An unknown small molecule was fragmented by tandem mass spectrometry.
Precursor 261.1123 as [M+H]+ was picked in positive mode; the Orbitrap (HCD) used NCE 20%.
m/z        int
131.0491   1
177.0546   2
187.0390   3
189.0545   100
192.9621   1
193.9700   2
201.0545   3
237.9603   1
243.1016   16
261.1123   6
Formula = C15H16O4
Name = Isomeranzin
Smiles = COc1ccc2ccc(=O)oc2c1CC(=O)C(C)C
